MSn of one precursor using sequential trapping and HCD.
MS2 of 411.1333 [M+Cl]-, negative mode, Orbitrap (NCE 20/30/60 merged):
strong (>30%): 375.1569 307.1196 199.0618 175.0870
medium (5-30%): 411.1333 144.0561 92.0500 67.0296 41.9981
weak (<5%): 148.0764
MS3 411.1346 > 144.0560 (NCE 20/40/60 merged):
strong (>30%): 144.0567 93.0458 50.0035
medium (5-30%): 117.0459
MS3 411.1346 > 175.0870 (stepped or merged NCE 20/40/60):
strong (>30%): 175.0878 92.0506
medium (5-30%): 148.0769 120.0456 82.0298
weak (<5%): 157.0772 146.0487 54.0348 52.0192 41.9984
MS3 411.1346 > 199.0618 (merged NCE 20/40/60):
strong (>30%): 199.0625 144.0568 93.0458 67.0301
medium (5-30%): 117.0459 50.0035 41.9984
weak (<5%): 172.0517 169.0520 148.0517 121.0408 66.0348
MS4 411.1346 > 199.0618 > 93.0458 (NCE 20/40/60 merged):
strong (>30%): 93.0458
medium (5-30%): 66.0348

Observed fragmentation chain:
C20H20ClN6O2- -(C12H14ClN3O2)-> C8H6N3-
C20H20ClN6O2- -(C10H9ClN4O)-> C10H11N2O-
C20H20ClN6O2- -(C10H13ClN2O)-> C10H7N4O-
- Identify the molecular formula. C20H20N6O2
- What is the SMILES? O=C(NCc1cccnc1-n1ccnc1)Nc1cccc(C(=O)NC2CC2)c1
